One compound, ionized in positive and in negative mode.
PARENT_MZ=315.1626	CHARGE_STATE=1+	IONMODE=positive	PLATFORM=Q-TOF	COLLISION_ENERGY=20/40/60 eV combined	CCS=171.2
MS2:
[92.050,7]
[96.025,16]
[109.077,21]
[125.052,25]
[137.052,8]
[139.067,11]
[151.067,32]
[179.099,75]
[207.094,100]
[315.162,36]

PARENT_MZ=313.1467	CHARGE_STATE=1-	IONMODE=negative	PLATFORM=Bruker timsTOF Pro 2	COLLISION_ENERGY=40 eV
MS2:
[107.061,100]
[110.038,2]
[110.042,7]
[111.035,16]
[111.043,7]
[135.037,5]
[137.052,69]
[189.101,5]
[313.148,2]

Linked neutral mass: 314.1553 from 315.1626 as [M+H]+, 314.1540 from 313.1467 as [M-H]-
Question: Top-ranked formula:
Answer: C17H19FN4O
Question: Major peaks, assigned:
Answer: from the [M+H]+ precursor, 207.094 C11H12FN2O+, 179.099 C10H12FN2+, 151.067 C8H8FN2+, 125.052 C6H6FN2+, 96.025 C5H3FN+
Question: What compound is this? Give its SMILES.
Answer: Cc1ccc(NC(=O)C2CCCN(c3ccc(F)cn3)C2)nc1
Question: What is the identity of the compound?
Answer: 1-(5-fluoropyridin-2-yl)-N-(5-methylpyridin-2-yl)piperidine-3-carboxamide
